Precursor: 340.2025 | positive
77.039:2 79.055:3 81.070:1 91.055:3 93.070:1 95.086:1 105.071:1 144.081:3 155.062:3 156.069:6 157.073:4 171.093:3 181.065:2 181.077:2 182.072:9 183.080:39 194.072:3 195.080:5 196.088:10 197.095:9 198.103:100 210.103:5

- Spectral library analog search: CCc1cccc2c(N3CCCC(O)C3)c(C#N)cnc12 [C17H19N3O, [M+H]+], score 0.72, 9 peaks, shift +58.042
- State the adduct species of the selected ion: [M+H]+
- Which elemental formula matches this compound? C20H25N3O2
- Can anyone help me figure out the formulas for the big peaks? 210.103 C13H12N3+; 198.103 C12H12N3+; 196.088 C12H10N3+; 182.072 C11H8N3+; 79.055 C6H7+
- Compound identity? 4-({[4-(2-hydroxyethyl)oxan-4-yl]methyl}amino)-6,8-dimethylquinoline-3-carbonitrile
- Structure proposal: Cc1cc(C)c2ncc(C#N)c(NCC3(CCO)CCOCC3)c2c1
- Instrument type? Bruker timsTOF Pro 2
- Energy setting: 60 eV
- CCS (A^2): 184.4
